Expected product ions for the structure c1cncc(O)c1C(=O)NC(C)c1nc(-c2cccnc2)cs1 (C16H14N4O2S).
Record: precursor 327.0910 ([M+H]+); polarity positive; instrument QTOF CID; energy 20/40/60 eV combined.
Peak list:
78.0350 3 C5H4N+
92.0502 2
94.0294 3 C5H4NO+
109.0115 3
122.0246 16 C6H4NO2+
136.0224 23
139.0509 7 C6H7N2O2+
162.0376 3
163.0335 18 C8H7N2S+
189.0493 100 C10H9N2S+
206.0756 21 C10H12N3S+
327.0912 28 C16H15N4O2S+
